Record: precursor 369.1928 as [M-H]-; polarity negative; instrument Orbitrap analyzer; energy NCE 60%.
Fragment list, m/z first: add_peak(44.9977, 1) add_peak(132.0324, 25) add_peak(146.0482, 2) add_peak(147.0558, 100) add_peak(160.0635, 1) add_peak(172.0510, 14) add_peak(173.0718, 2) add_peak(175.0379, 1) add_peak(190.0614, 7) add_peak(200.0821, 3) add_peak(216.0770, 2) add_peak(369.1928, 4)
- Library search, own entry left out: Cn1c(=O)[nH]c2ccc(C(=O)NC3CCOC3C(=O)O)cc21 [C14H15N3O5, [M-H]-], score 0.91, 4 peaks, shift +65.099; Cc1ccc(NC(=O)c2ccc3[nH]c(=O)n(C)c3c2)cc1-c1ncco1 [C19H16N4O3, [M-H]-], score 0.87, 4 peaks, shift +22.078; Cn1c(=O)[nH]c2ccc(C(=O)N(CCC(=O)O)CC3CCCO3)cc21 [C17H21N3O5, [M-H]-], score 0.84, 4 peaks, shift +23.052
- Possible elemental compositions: C20H34O2S2 (+0.1 ppm), C18H28F2N4S (-0.5 ppm), C20H26N4O3 (-1.1 ppm), C20H29ClF2N2 (+3.6 ppm), C13H31FN6OS2 (+4.3 ppm); 27 CHNOPSFCl formulas within 5 ppm
- Formula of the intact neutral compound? C20H26N4O3
- Resolved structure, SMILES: Cn1c(=O)[nH]c2ccc(C(=O)NC3CCN(C(=O)C4CCCCC4)C3)cc21
